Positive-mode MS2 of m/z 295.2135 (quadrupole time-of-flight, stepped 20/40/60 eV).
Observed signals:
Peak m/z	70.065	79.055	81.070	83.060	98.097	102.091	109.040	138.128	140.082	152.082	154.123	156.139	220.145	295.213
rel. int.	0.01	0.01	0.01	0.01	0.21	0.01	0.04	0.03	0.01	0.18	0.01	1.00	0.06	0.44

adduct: [M+H]+
precursor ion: C15H27N4O2+
fragments: 220.145 C12H18N3O+, 156.139 C9H18NO+, 152.082 C7H10N3O+, 138.128 C9H16N+, 109.040 C5H5N2O+, 98.097 C6H12N+
formula: C15H26N4O2
rdbe: 5
groups: alcohol, methoxy, tertiary amine, aniline nitrogen, piperidine, pyrimidine
smiles: COc1ccnc(N(C)CC2CCN(CC(C)O)CC2)n1
